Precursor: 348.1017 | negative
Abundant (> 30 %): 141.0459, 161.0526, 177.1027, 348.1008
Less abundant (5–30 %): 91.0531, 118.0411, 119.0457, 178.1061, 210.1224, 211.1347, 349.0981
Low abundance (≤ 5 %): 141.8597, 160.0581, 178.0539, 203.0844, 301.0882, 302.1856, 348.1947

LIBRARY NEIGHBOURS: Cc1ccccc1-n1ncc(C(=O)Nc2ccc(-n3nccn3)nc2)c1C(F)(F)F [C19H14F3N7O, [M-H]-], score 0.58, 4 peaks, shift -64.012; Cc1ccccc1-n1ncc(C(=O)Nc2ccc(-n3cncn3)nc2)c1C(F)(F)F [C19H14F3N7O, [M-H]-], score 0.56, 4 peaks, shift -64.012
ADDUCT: [M-H]-
NEUTRAL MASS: 349.1087
FORMULA: C17H12FN7O
NAME: 1-(2-fluorophenyl)-N-[6-(1H-1,2,4-triazol-1-yl)pyridin-3-yl]-1H-pyrazole-4-carboxamide
SMILES: O=C(Nc1ccc(-n2cncn2)nc1)c1cnn(-c2ccccc2F)c1
INSTRUMENT: Bruker timsTOF Pro 2
COLLISION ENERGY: 20/40/60 eV combined
CCS: 204.0
